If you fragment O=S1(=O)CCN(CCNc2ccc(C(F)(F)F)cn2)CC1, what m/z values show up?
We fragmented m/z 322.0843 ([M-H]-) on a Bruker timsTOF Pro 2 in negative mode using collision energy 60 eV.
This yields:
strong (>30%): 78.986 [CH3O2S-] 94.010 114.015 155.041 [C7H5F2N2-] 161.032 [C6H4F3N2-] 168.050
medium (5-30%): 63.962 [O2S-] 135.035 [C7H4FN2-]
